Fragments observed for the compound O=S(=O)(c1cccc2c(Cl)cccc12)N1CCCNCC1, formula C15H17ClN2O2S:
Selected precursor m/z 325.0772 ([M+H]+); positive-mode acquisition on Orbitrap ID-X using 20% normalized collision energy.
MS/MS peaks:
44.0493 (4, C2H6N+), 58.0648 (4, C3H8N+), 99.0913 (11, C5H11N2+), 163.0531 (3, C5H11N2O2S+), 325.0772 (100, C15H18ClN2O2S+)
